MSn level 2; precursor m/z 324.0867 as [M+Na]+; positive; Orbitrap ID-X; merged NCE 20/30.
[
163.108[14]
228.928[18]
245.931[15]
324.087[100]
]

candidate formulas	C14H12FN5O2 (-0.1 ppm), C8H20ClN5O3S (-0.2 ppm), C11H13F2N5O3 (-3.9 ppm), C9H12F5N5O (+4.2 ppm); 17 CHNOPSFCl formulas within 5 ppm
formula	C14H12FN5O2
